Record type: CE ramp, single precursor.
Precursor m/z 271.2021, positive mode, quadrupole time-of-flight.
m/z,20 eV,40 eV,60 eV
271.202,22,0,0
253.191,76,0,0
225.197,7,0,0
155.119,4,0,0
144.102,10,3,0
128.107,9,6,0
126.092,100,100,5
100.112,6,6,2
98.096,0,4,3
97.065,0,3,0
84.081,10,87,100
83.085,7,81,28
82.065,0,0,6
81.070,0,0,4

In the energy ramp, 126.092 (C7H12NO+) starts as the base peak and 84.081 (C5H10N+) ends as it.
Adduct: [M+H]+
Fragments: 253.191 C14H25N2O2+; 126.092 C7H12NO+; 84.081 C5H10N+; 83.085 C6H11+
Formula: C14H26N2O3
Smiles: CCC(CC)(CNC(=O)N1CCCC1(C)C)C(=O)O
